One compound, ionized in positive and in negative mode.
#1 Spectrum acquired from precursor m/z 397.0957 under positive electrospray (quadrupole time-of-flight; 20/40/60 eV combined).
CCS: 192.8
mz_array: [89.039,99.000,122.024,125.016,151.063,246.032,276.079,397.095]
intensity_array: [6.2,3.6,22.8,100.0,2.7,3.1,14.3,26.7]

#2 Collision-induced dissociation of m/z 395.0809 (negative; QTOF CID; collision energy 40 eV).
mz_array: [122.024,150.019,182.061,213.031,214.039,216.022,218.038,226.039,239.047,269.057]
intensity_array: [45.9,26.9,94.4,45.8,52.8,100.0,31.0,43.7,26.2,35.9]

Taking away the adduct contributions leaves 396.0884 from 397.0957 as [M+H]+; 396.0882 from 395.0809 as [M-H]-.
Q: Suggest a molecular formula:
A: C21H17ClN2O4
Q: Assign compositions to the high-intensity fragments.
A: from the [M+H]+ precursor, 246.032 C13H9ClNO2+; 125.016 C7H6Cl+; 122.024 C6H4NO2+; 89.039 C7H5+
Q: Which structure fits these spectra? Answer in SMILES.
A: Clc1ccccc1Cn1cc(C(=O)Nc2cccc3c2OCCO3)ccc1=O
Q: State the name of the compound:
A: 1-[(2-chlorophenyl)methyl]-N-(2,3-dihydro-1,4-benzodioxin-5-yl)-6-oxo-1,6-dihydropyridine-3-carboxamide
